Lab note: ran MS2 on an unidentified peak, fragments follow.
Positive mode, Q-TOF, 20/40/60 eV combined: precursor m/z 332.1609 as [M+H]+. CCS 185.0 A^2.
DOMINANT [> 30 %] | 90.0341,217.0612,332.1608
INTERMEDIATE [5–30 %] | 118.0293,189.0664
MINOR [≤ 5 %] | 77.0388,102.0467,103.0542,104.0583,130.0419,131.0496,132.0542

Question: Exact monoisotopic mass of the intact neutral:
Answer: 331.1532
Question: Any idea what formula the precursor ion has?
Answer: C17H22N3O4+
Question: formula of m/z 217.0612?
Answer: C11H9N2O3+
Question: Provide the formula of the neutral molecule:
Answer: C17H21N3O4
Question: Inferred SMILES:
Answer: COCc1nnc(-c2cccc(C(=O)N3CCOCC(C)C3)c2)o1
